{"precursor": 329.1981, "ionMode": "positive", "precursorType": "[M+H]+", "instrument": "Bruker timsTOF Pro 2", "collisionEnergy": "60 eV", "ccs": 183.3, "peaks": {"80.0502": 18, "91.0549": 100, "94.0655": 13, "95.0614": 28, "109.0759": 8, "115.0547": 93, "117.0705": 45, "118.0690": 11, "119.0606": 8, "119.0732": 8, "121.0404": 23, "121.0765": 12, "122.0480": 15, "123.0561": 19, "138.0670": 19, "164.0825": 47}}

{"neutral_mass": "328.1899", "diagnostic_ions": "91.0549 = benzyl/tropylium", "formula": "C18H24N4O2", "groups": "methoxy; urea; benzene ring; pyrazole", "smiles": "COCCn1nc(C)c(NC(=O)NC2CC2c2ccccc2)c1C"}
